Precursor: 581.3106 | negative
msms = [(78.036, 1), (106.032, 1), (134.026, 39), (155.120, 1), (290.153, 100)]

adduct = [2M-H]-
neutral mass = 291.1583
formula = C15H21N3O3
groups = amide, pyridine, piperidine
smiles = CC(=O)NCC1CCCCN1C(=O)Cc1ccc(O)cn1
instrument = Bruker timsTOF Pro 2
collision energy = 40 eV
ccs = 236.7
